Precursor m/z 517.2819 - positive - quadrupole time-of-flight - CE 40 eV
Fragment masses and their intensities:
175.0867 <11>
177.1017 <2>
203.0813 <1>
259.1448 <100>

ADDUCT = [2M+H]+
NEUTRAL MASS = 258.1368
FORMULA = C15H18N2O2
FRAGMENTS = 259.1448 C15H19N2O2+, 175.0867 C10H11N2O+
SMILES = C1(=O)CCCN1c1ccc(NC(=O)C2CC2C)cc1
